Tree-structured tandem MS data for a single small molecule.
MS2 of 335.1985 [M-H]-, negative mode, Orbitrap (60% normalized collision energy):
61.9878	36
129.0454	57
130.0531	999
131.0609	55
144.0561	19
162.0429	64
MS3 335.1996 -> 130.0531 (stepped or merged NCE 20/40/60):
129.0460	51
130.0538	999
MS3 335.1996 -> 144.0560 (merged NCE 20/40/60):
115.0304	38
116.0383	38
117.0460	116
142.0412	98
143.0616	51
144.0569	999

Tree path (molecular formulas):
C19H23N6- -(C11H17N4)-> C8H6N2-
C19H23N6- -(C11H17N3)-> C8H6N3-
Question: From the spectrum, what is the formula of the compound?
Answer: C19H24N6
Question: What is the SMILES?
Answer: CCc1cc(N2CCC(NCc3ccc4nc[nH]c4c3)CC2)ncn1
